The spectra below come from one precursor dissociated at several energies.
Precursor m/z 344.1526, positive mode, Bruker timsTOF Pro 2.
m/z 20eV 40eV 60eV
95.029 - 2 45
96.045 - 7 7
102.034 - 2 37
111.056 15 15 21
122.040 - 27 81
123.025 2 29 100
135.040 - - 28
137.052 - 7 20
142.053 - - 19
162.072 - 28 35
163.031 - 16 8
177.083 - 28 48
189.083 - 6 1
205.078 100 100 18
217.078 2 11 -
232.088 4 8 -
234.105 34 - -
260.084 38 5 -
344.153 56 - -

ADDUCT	[M+H]+
FRAGMENTS	260.084 C13H11FN3O2+, 234.105 C12H13FN3O+, 217.078 C12H10FN2O+, 205.078 C11H10FN2O+, 177.083 C10H10FN2+, 163.031 C8H4FN2O+, 137.052 C7H6FN2+, 111.056 C5H7N2O+
FORMULA	C17H18FN5O2
SMILES	CC1(c2nnc(-c3ccccc3F)o2)CN(C(=O)NCCCC#N)C1
